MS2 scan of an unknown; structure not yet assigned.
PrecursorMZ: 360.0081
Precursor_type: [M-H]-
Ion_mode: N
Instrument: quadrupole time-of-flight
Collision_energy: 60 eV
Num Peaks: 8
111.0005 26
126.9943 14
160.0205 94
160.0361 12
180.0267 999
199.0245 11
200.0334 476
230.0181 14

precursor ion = C15H10ClF3NO2S-
formula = C15H11ClF3NO2S
rdbe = 9
smiles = O=C(CS(=O)c1ccc(Cl)cc1)Nc1ccc(C(F)(F)F)cc1
name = 2-(4-chlorobenzenesulfinyl)-N-[4-(trifluoromethyl)phenyl]acetamide
